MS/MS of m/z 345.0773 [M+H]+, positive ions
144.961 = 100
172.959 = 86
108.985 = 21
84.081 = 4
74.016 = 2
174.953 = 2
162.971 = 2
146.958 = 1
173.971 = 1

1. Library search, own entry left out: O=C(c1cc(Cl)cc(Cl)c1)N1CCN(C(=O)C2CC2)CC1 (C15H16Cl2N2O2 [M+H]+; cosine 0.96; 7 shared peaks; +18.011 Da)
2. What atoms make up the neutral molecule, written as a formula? C15H18Cl2N2O3
3. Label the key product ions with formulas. 144.961 C6H3Cl2+; 108.985 C6H2Cl+; 84.081 C5H10N+
4. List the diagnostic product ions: 84.081 = tetrahydropyridinium (piperidine type)
5. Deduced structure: C1(NC(=O)c2ccc(Cl)c(Cl)c2)CCN(C(=O)OCC)CC1
6. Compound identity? ethyl 4-(3,4-dichlorobenzamido)piperidine-1-carboxylate
7. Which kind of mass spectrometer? Bruker timsTOF Pro 2
8. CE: 60 eV
9. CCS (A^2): 180.4
